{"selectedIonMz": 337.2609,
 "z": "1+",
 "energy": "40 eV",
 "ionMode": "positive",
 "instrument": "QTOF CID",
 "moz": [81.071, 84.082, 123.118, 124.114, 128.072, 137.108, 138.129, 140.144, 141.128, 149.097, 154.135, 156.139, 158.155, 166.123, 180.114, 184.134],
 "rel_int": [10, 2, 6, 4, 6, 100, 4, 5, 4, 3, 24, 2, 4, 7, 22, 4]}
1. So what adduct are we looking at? [M+H]+
2. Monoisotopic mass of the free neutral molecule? 336.2525
3. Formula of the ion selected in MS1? C18H33N4O2+
4. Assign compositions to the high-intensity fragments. 180.114 C9H14N3O+, 166.123 C10H16NO+, 154.135 C8H16N3+, 140.144 C9H18N+, 137.108 C8H13N2+, 128.072 C6H10NO2+, 123.118 C9H15+, 81.071 C6H9+
5. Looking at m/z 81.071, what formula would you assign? C6H9+
6. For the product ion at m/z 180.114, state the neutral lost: C9H19NO
7. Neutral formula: C18H32N4O2
8. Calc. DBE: 5
9. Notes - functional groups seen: alcohol; urea; pyrrolidine; pyrazole
10. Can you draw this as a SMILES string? Cc1nn(C)c(C)c1CCNC(=O)N1CCCC1(CO)CC(C)C
